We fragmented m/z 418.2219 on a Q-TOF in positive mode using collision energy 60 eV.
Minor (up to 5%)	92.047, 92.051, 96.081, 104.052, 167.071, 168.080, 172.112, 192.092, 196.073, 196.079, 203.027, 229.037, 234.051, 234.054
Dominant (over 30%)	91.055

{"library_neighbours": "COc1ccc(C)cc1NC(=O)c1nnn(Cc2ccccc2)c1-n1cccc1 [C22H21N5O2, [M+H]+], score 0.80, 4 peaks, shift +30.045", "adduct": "[M+Na]+", "formula": "C22H29N5O2", "fragments": "196.073 C11H11NNaO+; 91.055 C7H7+", "rdbe": "11", "smiles": "CC(C)CC(=O)NC(C(=O)N1CCCN(c2cccnn2)CC1)c1ccccc1"}
